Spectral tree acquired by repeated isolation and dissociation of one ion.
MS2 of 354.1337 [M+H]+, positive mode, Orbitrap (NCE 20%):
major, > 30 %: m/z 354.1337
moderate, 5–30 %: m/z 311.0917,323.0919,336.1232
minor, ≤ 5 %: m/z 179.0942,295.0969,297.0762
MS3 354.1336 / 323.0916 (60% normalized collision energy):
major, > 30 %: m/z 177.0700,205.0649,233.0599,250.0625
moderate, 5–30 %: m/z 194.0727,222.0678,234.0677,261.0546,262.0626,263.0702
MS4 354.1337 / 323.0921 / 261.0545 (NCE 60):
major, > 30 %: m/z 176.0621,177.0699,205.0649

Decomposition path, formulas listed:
C20H20NO5+, minus CH5N gives C19H15O5+, minus C2H6O2 gives C17H9O3+
Which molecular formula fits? C20H19NO5. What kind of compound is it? Indanones. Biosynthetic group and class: Alkaloids; Tyrosine alkaloids; Aporphine alkaloids. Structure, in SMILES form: COc1cc2c(cc1O)C1(Cc3ccc4c(c3C1=O)OCO4)N(C)CC2. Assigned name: Parfumine. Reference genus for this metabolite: Fumaria.
